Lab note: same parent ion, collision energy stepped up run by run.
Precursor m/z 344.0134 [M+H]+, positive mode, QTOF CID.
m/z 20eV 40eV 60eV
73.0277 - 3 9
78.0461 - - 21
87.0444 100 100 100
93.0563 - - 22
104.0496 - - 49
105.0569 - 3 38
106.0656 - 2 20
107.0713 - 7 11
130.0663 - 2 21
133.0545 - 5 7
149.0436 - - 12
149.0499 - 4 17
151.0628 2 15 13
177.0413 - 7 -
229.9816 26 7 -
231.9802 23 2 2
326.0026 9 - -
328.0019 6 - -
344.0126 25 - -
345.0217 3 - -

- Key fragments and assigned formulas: 229.9816 C8H9BrNO2+; 151.0628 C8H9NO2+; 149.0499 C8H7NO2+; 106.0656 C7H8N+; 105.0569 C7H7N+; 104.0496 C7H6N+; 87.0444 C4H7O2+
- What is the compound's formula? C13H14BrNO5
- Which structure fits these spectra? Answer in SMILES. c1(C(=O)O)cc(Br)cc(NC(=O)C2COCCO2)c1C
